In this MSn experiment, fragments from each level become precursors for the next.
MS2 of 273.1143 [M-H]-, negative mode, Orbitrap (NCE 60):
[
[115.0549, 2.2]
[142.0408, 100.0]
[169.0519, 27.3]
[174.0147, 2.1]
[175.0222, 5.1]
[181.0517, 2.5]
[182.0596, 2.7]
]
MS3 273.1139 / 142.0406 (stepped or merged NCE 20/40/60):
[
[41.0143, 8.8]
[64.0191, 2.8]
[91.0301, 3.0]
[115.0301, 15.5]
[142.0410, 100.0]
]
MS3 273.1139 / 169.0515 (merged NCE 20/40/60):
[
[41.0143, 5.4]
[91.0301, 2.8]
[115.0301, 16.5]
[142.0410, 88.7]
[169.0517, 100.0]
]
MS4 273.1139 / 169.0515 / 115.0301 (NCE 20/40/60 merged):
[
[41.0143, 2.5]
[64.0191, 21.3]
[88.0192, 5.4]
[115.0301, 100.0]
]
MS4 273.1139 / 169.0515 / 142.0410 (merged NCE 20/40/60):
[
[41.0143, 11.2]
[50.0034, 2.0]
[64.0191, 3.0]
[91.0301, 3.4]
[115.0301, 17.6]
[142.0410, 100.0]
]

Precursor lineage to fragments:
C17H13N4-, minus C9H9N gives C8H4N3-
C17H13N4-, minus C8H8 gives C9H5N4-, minus C2H2N2 gives C7H3N2-
C17H13N4-, minus C8H8 gives C9H5N4-, minus CHN gives C8H4N3-
1. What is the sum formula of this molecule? C17H14N4
2. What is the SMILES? N#Cc1ccc2ncnc(NCCc3ccccc3)c2c1
3. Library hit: Senexin A
